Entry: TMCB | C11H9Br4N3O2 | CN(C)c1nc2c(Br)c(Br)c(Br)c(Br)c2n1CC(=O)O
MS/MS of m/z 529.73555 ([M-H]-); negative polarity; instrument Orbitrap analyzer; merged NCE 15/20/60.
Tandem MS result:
78.91843 100
471.72876 37
442.70243 26
529.73431 11
